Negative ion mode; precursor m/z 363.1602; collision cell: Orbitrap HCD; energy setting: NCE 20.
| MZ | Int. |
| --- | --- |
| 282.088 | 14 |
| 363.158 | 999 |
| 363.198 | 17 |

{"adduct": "[M-H]-", "formula": "C23H24O4", "rdbe": "12", "class": "Benzophenones", "groups": "ketone; phenol; benzene ring", "smiles": "CC12CCC3C(C1)c1c(cc(O)c(C(=O)c4ccccc4)c1OC3(C)C)O2", "name": "Clusiacitran A", "reported_from": "Clusia multiflora"}
